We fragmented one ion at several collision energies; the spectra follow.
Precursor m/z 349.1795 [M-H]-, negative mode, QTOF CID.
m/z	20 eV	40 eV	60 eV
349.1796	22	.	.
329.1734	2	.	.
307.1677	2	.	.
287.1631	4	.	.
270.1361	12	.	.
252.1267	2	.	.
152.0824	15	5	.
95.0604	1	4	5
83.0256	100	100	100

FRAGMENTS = 152.0824 C7H10N3O-, 83.0256 C3H3N2O-
FORMULA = C16H23FN6O2
SMILES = FC1CC(CN(C)C(=O)c2cc(CC)n[nH]2)N(Cc2noc(C)n2)C1
